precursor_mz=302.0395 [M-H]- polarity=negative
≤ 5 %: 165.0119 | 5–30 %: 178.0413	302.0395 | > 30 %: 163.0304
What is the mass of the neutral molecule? 303.0478. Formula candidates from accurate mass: C11H8F3N3O4 (+0.3 ppm), C16H11ClFNO2 (+1.8 ppm), C14H10FN3O2S (-3.3 ppm), C8H10ClN7O4 (-5.0 ppm); 29 CHNOPSFCl formulas within 5 ppm. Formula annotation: C14H10FN3O2S. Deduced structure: O=C(Nc1nnc(Cc2cccs2)o1)c1ccc(F)cc1. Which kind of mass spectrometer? Orbitrap ID-X. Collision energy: NCE 30%.
